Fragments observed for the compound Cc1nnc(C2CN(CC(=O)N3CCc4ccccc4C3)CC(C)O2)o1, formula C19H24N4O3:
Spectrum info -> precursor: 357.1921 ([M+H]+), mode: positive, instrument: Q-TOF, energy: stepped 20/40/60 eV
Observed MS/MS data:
357.193	436	C19H25N4O3+
273.161	158	C16H21N2O2+
196.108	999	C9H14N3O2+
112.076	684	C6H10NO+
111.056	250	C5H7N2O+
99.056	40	C4H7N2O+
Ion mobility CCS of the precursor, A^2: 187.7
